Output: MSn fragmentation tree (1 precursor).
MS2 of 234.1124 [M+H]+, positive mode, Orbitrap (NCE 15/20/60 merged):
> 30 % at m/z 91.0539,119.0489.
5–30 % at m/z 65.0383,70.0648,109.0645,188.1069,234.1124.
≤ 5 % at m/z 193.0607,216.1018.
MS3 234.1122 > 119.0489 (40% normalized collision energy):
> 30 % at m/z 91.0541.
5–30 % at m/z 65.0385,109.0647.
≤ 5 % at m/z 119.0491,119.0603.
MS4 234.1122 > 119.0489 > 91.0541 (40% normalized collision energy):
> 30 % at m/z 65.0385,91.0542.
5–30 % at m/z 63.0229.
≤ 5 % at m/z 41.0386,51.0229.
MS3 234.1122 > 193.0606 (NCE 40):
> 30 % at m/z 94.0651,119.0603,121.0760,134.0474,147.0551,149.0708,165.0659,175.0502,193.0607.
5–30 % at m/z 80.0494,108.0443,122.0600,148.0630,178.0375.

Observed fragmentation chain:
C13H16NO3+ -(C5H9NO2)-> C8H7O+ -(CO)-> C7H7+
FORMULA: C13H15NO3
SMILES: Cc1cccc(C(=O)NC2(C(=O)O)CCC2)c1
